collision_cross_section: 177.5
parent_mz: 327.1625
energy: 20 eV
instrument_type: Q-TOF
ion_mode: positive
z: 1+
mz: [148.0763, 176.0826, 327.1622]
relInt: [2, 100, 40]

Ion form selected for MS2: [M+H]+. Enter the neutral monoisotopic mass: 326.1543. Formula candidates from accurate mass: C17H24ClFN2O (-2.7 ppm), C18H19FN4O (+2.9 ppm), C14H28Cl2N2O2 (+7.5 ppm), C9H23ClN8O3 (-9.0 ppm); 39 CHNOPSFCl formulas within 10 ppm. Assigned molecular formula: C18H19FN4O. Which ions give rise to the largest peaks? 176.0826 C9H10N3O+. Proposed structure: O=C(c1ccc(N2CCCC2)nn1)N1CCCc2ccc(F)cc21.
